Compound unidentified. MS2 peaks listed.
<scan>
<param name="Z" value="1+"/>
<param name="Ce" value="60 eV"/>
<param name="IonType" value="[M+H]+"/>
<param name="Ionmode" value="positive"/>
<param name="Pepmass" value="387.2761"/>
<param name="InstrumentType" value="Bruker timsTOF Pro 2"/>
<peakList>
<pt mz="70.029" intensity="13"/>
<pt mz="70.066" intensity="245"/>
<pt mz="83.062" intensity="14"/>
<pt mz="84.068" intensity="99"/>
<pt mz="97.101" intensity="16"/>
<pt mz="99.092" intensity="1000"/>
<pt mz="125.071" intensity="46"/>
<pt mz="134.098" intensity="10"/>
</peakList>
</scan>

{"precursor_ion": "C22H35N4O2+", "formula": "C22H34N4O2", "rdbe": "8", "groups": "amide, tertiary amine, urea, benzene ring, piperazine", "smiles": "CCc1ccccc1NC(=O)CN1CCN(C(=O)NC2CCC(C)CC2)CC1"}
